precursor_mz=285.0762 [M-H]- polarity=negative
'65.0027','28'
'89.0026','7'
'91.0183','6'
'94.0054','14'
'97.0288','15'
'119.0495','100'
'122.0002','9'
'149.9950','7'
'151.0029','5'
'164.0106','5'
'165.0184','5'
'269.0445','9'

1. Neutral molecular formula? C16H14O5
2. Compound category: Phenylpropanoids and polyketides > Linear 1,3-diarylpropanoids
3. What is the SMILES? COc1cc(O)cc(O)c1C(=O)C=Cc1ccc(O)cc1
4. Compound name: Helichrysetin
5. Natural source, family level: Zingiberaceae
6. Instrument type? Orbitrap ID-X
7. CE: NCE 60
